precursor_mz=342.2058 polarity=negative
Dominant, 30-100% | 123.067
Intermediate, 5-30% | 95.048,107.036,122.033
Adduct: [M-H]-
Which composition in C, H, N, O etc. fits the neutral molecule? C17H25N7O
For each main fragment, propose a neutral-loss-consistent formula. 123.067 C5H7N4-; 107.036 C4H3N4-
Putative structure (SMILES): Cc1c(NC(=O)C2Cn3c(C)nnc3CN2C)cnn1C1CCCC1
MS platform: Bruker timsTOF Pro 2
CE: 40 eV
CCS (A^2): 215.3
